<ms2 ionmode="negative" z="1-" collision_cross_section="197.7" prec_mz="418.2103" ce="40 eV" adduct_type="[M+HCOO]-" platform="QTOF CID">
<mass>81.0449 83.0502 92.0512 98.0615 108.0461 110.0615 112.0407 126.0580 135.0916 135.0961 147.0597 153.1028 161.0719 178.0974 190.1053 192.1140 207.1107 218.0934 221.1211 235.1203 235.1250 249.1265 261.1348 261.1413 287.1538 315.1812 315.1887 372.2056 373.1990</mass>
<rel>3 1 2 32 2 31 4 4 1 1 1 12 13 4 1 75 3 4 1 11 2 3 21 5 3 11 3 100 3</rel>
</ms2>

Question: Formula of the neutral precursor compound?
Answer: C19H27N5O3
Question: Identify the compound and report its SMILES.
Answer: Cc1noc(C)c1CC(C)NC(=O)C1CCC(=O)N(C)C1c1cnn(C)c1
